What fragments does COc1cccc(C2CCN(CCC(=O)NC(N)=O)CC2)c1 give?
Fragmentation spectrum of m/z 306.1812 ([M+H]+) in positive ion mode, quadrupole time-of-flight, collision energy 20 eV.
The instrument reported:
Ion m/z: 289.1553; 204.1385; 263.1759; 306.1822; 192.1385; 115.0511
I: 100; 87; 37; 19; 6; 3
annotation: C16H21N2O3+; C13H18NO+; C15H23N2O2+; C16H24N3O3+; C12H18NO+; C4H7N2O2+
CCS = 180.8
